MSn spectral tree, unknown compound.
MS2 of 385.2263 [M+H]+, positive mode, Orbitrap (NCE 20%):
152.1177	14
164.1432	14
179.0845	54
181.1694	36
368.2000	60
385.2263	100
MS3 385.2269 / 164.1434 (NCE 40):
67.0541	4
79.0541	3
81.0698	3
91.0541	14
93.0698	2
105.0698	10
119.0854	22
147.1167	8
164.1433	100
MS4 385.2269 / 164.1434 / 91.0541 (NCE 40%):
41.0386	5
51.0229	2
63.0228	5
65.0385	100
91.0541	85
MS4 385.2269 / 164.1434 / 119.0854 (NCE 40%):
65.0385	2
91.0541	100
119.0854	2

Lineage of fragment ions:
C18H33N4O3S+, minus C7H15N3O3S gives C11H18N+, minus C2H7N gives C9H11+
FORMULA: C18H32N4O3S
SMILES: CS(=O)(=O)N1CCCC1CNC(=O)NCC1(N)C2CC3CC(C2)CC1C3
